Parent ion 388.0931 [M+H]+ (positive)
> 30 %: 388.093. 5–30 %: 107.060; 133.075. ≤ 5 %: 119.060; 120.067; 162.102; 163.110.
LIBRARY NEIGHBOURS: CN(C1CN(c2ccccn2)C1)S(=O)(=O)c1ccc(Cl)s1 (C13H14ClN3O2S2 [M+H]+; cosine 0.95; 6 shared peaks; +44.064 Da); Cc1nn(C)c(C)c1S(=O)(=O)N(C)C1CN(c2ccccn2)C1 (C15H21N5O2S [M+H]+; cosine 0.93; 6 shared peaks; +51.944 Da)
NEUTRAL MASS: 387.0864
FORMULA: C16H16F3N3O3S
NAME: N-methyl-N-[1-(pyridin-2-yl)azetidin-3-yl]-2-(trifluoromethoxy)benzene-1-sulfonamide
SMILES: CN(C1CN(c2ccccn2)C1)S(=O)(=O)c1ccccc1OC(F)(F)F
INSTRUMENT: Orbitrap ID-X
COLLISION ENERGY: 20% (normalized)
